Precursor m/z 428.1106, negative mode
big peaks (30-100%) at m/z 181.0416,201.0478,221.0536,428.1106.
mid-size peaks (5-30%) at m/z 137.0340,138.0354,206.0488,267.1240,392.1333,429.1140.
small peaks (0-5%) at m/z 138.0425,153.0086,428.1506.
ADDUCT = [M-H]-
NEUTRAL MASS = 429.1179
FORMULA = C18H19ClF3N5O2
NEUTRAL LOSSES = ClH (hydrogen chloride) to 392.1333
SMILES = C1(=O)C(NC(=O)c2nc(-n3nc(C)cc3C)ccc2Cl)CCCN1CC(F)(F)F
INSTRUMENT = Bruker timsTOF Pro 2
COLLISION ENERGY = 20/40/60 eV combined
CCS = 201.9
